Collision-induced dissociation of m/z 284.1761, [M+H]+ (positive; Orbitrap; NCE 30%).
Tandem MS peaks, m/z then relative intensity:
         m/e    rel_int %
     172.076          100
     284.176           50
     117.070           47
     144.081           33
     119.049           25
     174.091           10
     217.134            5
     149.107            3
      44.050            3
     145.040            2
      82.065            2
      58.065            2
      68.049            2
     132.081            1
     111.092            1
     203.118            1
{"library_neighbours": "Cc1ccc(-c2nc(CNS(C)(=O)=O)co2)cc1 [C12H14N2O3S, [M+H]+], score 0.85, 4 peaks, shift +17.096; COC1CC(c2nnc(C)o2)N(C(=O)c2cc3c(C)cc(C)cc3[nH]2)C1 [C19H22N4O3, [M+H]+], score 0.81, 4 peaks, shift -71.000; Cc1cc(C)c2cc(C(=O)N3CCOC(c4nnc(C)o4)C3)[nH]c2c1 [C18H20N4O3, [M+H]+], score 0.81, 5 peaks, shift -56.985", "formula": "C17H21N3O", "fragments": "174.091 C11H12NO+; 172.076 C11H10NO+; 144.081 C10H10N+", "smiles": "C(c1coc(-c2ccc(C)cc2)n1)N1CC2CNCC2C1"}
